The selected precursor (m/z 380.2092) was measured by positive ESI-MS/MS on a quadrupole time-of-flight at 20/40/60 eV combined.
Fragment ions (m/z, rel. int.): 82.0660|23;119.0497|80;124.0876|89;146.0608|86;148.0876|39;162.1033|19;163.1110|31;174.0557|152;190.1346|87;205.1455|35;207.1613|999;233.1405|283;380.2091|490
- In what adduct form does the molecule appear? [M+H]+
- Formula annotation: C21H25N5O2
- Elemental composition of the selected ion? C21H26N5O2+
- Label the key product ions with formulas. 233.1405 C12H17N4O+; 207.1613 C11H19N4+; 190.1346 C11H16N3+; 174.0557 C10H8NO2+; 124.0876 C6H10N3+
- Which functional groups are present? amide; methoxy; benzene ring; indole; piperidine
- Give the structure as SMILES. COc1ccc2[nH]c(C(=O)N3CCC(c4nnc5n4CCCC5)CC3)cc2c1
